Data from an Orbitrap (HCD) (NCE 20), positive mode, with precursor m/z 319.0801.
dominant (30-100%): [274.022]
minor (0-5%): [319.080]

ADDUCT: [M+H]+
NEUTRAL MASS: 318.0732
FORMULA: C16H19BrN2
PRECURSOR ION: C16H20BrN2+
FRAGMENTS: 274.022 C14H13BrN+
SMILES: CN(C)CCC(c1ccc(Br)cc1)c1ccccn1
NAME: Brompheniramine
